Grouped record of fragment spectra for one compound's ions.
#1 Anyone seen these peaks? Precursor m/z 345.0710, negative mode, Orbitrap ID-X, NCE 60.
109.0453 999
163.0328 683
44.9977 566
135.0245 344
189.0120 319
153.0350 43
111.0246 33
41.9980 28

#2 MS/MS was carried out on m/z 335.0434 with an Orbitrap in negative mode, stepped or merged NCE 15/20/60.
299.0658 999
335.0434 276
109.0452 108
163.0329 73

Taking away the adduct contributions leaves 300.0728 from 345.0710 as [M+HCOO]-; 300.0740 from 335.0434 as [M+Cl]-.
FORMULA: C16H13FN2OS
FRAGMENTS: from the [M+HCOO]- precursor, 189.0120 C9H5N2OS-, 163.0328 C8H7N2S-, 109.0453 C7H6F-
SMILES: Cc1nc2ccc(NC(=O)Cc3ccc(F)cc3)cc2s1
